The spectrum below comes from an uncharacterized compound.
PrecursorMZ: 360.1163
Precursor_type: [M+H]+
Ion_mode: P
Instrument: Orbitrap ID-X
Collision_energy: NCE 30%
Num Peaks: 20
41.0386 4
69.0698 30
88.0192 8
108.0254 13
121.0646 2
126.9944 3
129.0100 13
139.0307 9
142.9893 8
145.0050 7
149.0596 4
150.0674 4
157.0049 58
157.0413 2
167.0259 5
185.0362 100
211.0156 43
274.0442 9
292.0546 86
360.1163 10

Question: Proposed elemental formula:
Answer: C17H20ClF2NO3
Question: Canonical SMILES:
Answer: O=C(c1cc(Cl)c2c(c1)OCCCO2)N(CC(F)F)CC1CCC1
